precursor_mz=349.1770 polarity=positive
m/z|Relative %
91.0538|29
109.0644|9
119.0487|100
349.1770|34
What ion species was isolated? [M+H]+
Formulas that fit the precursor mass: C19H20N6O (-0.4 ppm), C19H28N2S2 (+1.0 ppm), C11H22ClFN10 (-1.2 ppm), C24H22F2 (+2.2 ppm); 26 CHNOPSFCl formulas within 5 ppm
Determine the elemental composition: C19H20N6O
Key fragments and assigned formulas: 119.0487 C8H7O+, 91.0538 C7H7+
Proposed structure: Cc1ccccc1C(=O)N1CCN(c2cc(-n3cccn3)ncn2)CC1
Instrument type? Orbitrap ID-X
Energy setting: NCE 20/30/60 merged
